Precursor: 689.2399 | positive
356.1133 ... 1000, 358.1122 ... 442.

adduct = [2M+Na]+
formula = C17H20ClN3O2
fragments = 356.1133 C17H20ClN3NaO2+
instrument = Bruker timsTOF Pro 2
collision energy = stepped 20/40/60 eV
ccs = 255.1
